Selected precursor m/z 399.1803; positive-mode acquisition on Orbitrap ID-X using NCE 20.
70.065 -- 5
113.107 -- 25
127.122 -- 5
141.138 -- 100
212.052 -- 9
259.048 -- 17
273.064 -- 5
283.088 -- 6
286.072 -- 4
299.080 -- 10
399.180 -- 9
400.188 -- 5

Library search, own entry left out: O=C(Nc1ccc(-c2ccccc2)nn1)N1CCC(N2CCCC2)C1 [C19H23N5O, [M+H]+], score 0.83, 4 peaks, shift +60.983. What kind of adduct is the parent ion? [M]+. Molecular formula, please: C22H29N3S2. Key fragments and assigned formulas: 299.080 C17H17NS2+, 273.064 C15H15NS2+, 259.048 C14H13NS2+, 212.052 C13H10NS+, 141.138 C8H17N2+, 127.122 C7H15N2+, 113.107 C6H13N2+, 70.065 C4H8N+. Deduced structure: CCSc1ccc2c(c1)N(CCCN1CCN(C)CC1)c1ccccc1S2. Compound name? thiethylperazine.
